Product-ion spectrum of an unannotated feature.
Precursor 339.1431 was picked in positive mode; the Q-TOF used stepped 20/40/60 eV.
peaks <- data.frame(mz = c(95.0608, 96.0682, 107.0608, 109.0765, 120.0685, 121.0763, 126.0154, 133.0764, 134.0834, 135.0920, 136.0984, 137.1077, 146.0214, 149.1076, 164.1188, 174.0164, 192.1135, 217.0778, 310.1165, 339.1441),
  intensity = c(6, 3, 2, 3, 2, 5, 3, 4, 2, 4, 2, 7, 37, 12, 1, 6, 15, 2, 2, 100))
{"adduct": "[M+H]+", "formula": "C16H17F3N4O", "smiles": "Cn1ccnc1C1CCCN(C(=O)c2ncccc2C(F)(F)F)C1", "name": "2-[3-(1-methyl-1H-imidazol-2-yl)piperidine-1-carbonyl]-3-(trifluoromethyl)pyridine"}
